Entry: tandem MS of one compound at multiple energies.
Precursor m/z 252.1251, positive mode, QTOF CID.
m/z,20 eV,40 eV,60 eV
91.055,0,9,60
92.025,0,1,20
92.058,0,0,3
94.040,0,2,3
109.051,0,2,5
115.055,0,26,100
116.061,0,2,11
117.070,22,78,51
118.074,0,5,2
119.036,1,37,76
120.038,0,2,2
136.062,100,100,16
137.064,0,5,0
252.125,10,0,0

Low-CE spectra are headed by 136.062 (C5H6N5+); high-CE spectra are headed by 115.055 (C9H7+).
adduct	[M+H]+
formula	C14H13N5
smiles	c1ccc2c(c1)CCC2Nc1ncnc2nc[nH]c12
